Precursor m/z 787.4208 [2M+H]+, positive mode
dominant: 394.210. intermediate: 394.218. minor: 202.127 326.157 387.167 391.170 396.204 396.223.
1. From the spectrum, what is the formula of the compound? C23H27N3O3
2. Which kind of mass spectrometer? Bruker timsTOF Pro 2
3. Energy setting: 40 eV
4. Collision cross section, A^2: 279.9
